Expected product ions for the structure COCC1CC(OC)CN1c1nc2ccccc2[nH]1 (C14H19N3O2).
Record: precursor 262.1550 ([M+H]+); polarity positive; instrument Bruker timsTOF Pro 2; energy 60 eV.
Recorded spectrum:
118.0532 999
119.0606 559
131.0611 691
132.0668 412
133.0644 713
146.0718 625
157.0669 385
158.0718 792
Ion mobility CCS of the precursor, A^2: 159.1
